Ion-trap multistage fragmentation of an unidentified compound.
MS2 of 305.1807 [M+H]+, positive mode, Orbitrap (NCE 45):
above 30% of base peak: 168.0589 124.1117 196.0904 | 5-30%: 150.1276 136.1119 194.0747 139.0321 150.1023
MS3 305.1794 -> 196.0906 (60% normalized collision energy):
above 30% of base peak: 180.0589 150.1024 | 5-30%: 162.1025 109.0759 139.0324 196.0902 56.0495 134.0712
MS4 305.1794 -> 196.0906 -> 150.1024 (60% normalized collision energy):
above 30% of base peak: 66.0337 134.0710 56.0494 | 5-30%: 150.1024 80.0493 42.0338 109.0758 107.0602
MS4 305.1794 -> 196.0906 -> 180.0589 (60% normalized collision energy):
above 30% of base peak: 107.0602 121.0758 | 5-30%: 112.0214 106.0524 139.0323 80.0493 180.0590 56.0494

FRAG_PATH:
C16H25N4S+ -(C7H11N)-> C9H14N3S+ -(CH2S)-> C8H12N3+
C16H25N4S+ -(C7H11N)-> C9H14N3S+ -(CH4)-> C8H10N3S+
Q: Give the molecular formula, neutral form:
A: C16H24N4S
Q: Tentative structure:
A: Cc1cc(N2CC(N3CC4CCCC4C3)C2)nc(SC)n1
